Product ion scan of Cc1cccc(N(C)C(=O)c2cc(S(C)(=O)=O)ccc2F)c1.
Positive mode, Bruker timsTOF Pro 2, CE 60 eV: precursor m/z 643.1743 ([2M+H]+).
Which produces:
120.0808 7 C8H10N+
121.0892 3
148.0759 13 C9H10NO+
201.0018 61 C8H6FO3S+
322.0913 100 C16H17FNO3S+
